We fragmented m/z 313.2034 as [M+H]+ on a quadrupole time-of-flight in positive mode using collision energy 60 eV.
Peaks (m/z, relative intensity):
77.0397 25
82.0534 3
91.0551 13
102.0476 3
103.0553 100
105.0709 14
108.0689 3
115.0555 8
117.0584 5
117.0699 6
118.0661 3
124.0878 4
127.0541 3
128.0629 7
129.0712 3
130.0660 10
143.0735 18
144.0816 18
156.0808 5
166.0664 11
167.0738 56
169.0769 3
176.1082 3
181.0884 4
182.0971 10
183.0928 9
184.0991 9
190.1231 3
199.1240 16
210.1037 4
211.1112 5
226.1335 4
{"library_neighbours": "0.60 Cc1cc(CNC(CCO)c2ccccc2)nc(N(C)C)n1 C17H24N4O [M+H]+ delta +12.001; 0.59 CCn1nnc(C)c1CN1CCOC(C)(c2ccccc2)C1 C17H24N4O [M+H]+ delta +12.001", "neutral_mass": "312.1950", "formula": "C18H24N4O", "fragments": "144.0816 C10H10N+; 143.0735 C10H9N+; 105.0709 C8H9+; 103.0553 C8H7+; 77.0397 C6H5+", "diagnostic_ions": "91.0551 = benzyl/tropylium; 77.0397 = phenyl", "smiles": "CCc1cc(NCC(c2ccccc2)N2CCOCC2)ncn1"}
